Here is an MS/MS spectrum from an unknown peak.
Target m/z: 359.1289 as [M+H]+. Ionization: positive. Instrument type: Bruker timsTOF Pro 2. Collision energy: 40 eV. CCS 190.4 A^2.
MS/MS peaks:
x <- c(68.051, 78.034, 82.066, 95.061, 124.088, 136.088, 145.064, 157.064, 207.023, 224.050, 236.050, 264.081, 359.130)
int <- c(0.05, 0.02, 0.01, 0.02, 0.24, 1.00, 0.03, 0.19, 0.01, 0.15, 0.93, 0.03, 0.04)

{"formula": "C16H18N6O2S", "smiles": "n1cnc(NCc2nnc(C)n2C2CC2)c2cc(S(C)(=O)=O)ccc12", "name": "N-[(4-cyclopropyl-5-methyl-4H-1,2,4-triazol-3-yl)methyl]-6-methanesulfonylquinazolin-4-amine"}
